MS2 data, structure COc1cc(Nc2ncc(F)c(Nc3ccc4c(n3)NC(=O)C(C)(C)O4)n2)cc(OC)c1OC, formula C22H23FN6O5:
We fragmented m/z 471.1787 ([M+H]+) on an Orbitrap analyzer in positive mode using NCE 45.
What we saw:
strong (>30%): 263.0942 421.1274 441.1336 451.1739 471.1802
medium (5-30%): 69.0333 362.1129 378.1083
